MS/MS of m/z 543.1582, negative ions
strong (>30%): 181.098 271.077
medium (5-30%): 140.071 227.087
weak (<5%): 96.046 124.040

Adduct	[2M-H]-
Formula	C11H16N2O4S
Fragments	181.098 C9H13N2O2-; 140.071 C7H10NO2-
Smiles	CN1CC(C(=O)NC2(C(=O)O)CCSC2)CC1=O
Instrument	Bruker timsTOF Pro 2
Collision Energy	stepped 20/40/60 eV
Ccs	229.0
